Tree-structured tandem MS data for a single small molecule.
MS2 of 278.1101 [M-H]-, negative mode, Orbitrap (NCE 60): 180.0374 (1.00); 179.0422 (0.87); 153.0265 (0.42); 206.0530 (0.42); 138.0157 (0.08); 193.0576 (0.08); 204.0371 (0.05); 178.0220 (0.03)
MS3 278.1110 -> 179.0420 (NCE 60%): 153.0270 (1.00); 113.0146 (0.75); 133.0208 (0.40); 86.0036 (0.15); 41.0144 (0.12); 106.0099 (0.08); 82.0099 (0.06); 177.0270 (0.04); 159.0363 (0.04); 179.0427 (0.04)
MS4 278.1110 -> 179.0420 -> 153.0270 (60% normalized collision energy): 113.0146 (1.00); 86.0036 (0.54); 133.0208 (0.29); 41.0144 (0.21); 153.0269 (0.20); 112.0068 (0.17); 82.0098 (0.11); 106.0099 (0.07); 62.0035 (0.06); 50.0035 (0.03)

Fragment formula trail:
C14H14F2N3O- -(C5H9NO)-> C9H5F2N2- -(C2H2)-> C7H3F2N2-
1. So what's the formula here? C14H15F2N3O
2. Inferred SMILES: c1(F)cc2ncc(NC3CCC(O)CC3)nc2cc1F
